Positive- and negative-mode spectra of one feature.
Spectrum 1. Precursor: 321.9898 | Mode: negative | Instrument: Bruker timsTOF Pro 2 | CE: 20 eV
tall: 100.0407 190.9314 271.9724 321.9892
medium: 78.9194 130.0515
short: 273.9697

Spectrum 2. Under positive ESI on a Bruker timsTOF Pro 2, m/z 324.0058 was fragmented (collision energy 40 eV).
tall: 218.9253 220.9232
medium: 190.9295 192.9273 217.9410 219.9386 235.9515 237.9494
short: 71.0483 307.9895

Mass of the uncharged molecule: 322.9971 from 321.9898 as [M-H]-, 322.9985 from 324.0058 as [M+H]+.
- Predicted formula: C11H12BrF2NO3
- Label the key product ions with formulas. from the [M+H]+ precursor, 235.9515 C7H5BrF2NO+, 218.9253 C7H2BrF2O+, 217.9410 C7H3BrF2N+, 190.9295 C6H2BrF2+, 71.0483 C4H7O+
- Enter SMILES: CC(CO)(CO)NC(=O)c1cc(F)cc(Br)c1F
